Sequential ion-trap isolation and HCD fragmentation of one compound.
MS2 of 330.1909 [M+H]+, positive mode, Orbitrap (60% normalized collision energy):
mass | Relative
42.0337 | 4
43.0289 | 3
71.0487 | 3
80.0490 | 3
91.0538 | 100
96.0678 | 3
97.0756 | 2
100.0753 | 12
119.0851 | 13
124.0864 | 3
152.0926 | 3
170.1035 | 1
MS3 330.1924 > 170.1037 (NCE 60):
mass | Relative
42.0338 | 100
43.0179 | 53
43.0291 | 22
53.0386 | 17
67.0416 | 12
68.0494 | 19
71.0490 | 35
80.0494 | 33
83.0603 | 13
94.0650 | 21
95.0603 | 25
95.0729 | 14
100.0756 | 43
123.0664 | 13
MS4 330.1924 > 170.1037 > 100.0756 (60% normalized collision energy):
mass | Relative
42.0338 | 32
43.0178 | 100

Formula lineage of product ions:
C17H24N5O2+ -(C11H12O)-> C6H12N5O+ -(CH2N4)-> C5H10NO+
Question: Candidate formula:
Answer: C17H23N5O2
Question: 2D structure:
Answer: n1nc(C2(O)CCN(C(=O)CC(CC)c3ccccc3)CC2)n[nH]1
